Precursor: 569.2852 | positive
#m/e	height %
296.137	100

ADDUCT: [2M+Na]+
NEUTRAL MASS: 273.1477
FORMULA: C15H19N3O2
FRAGMENTS: 296.137 C15H19N3NaO2+
RDBE: 8
INSTRUMENT: Bruker timsTOF Pro 2
COLLISION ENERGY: 20 eV
CCS: 233.1
